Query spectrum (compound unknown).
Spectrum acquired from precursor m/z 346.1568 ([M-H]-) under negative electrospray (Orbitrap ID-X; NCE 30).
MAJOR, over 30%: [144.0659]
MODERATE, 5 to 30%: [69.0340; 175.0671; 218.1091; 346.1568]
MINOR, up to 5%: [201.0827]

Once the [M-H]- adduct is accounted for, M = 346.1568 + 1.0073 = 347.1641 Da.
25 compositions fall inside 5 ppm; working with C18H22FN3O3 (-1.3 ppm; RDBE 9).
Interpreting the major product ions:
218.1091 C12H13FN3-, loss of C6H8O3
201.0827 C12H10FN2-, loss of C6H11NO3
175.0671 C10H8FN2-, loss of C8H13NO3
144.0659 C6H10NO3-, loss of C12H11FN2
69.0340 C4H5O-, loss of C14H16FN3O2
Fragmentation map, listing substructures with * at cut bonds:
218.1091 *NC(C)c1cnn(-c2ccc(F)cc2)c1C
201.0827 *C(C)c1cnn(-c2ccc(F)cc2)c1C
175.0671 *c1cnn(-c2ccc(F)cc2)c1C
144.0659 *NC(=O)C1(O)CCOCC1
The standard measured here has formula C18H22FN3O3 and structure Cc1c(C(C)NC(=O)C2(O)CCOCC2)cnn1-c1ccc(F)cc1.
